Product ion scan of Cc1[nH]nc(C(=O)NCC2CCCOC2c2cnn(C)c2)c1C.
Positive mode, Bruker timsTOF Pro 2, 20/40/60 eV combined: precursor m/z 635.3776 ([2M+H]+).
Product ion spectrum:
318.193  1.00 (C16H24N5O2+), 179.118  0.92 (C10H15N2O+), 167.119  0.65 (C9H15N2O+), 135.092  0.19 (C8H11N2+), 123.055  0.09 (C6H7N2O+), 152.082  0.07 (C7H10N3O+), 161.107  0.05 (C10H13N2+)
Ion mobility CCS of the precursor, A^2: 255.5
